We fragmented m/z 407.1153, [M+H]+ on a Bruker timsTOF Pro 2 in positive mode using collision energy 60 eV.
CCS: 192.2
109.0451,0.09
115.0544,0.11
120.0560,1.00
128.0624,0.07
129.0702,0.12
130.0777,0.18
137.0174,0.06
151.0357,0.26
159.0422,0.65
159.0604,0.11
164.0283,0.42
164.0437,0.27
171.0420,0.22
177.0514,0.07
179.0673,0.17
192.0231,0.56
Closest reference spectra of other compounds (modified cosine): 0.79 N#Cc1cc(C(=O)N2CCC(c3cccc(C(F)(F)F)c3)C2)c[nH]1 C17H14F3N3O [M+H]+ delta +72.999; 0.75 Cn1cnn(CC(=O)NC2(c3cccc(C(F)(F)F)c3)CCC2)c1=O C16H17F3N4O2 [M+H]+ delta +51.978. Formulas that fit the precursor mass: C19H17F3N4OS (+1.2 ppm), C13H22ClF3N4O3S (+6.6 ppm), C21H20F2O4S (+7.4 ppm), C9H12F6N10O2 (+7.7 ppm); 203 CHNOPSFCl formulas within 10 ppm. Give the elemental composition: C19H17F3N4OS. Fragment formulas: 192.0231 C8H6N3OS+, 159.0422 C8H6F3+, 151.0357 C9H5F2+. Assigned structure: c1(C(F)(F)F)cccc(C2(CNC(=O)c3csc(-c4cnn(C)c4)n3)CC2)c1.
